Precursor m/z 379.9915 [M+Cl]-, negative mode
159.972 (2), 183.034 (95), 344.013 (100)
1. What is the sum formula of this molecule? C12H13Cl2N5OS
2. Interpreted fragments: 344.013 C12H12Cl2N5OS-
3. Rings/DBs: 8
4. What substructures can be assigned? amide, thioether, benzene ring, aryl chloride
5. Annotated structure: S(CC(=O)Nc1cc(Cl)cc(Cl)c1)c1nnc(CC)n1N
6. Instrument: Orbitrap ID-X
7. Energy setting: NCE 20%
